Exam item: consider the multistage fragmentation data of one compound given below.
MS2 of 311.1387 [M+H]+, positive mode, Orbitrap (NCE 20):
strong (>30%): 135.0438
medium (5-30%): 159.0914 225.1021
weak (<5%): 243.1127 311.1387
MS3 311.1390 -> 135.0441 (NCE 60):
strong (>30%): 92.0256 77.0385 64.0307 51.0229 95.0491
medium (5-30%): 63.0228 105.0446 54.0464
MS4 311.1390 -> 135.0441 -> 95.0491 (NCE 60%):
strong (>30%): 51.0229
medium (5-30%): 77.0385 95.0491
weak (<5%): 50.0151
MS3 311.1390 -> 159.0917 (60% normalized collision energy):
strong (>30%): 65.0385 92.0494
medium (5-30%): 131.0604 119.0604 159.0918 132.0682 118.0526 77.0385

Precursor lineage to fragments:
C18H19N2O3+ -(C10H12N2O)-> C8H7O2+ -(C2O)-> C6H7O+
C18H19N2O3+ -(C8H8O3)-> C10H11N2+
Formula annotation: C18H18N2O3
Structure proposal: COc1cccc(C(=O)N2c3ccccc3NC(=O)CC2C)c1
